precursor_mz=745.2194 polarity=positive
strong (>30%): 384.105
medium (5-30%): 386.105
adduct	[2M+Na]+
formula	C19H20FNO3S
instrument	Bruker timsTOF Pro 2
collision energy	20 eV
ccs	265.4
